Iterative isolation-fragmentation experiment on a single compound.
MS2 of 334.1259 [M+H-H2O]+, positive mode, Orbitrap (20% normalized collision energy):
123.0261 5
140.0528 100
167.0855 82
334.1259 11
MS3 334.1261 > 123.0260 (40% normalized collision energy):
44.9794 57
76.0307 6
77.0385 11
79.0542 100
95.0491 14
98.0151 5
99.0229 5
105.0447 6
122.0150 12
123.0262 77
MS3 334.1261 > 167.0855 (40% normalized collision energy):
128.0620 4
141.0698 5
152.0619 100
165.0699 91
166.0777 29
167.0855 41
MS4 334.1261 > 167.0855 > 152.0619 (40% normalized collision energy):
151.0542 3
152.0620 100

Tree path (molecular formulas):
C21H20NOS+ -(C14H13NO)-> C7H7S+
C21H20NOS+ -(C8H9NOS)-> C13H11+ -(CH3)-> C12H8+
{"formula": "C21H21NO2S", "smiles": "Cc1ccsc1C(O)CNC(=O)C(c1ccccc1)c1ccccc1"}
